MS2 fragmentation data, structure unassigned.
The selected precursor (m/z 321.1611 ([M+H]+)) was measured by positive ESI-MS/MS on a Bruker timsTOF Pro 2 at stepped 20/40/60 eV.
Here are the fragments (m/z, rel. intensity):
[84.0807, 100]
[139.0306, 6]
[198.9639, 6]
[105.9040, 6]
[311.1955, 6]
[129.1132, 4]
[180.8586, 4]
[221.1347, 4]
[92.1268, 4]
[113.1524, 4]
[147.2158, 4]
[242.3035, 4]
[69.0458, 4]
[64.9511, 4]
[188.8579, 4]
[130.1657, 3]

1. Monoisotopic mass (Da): 320.1536
2. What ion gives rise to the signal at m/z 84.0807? C5H10N+
3. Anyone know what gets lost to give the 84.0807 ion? C12H12FNO3
4. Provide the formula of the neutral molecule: C17H21FN2O3
5. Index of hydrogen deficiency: 8
6. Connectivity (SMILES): O=C(NC1(C(=O)NCC2CC2)CCCC1)c1c(O)cccc1F
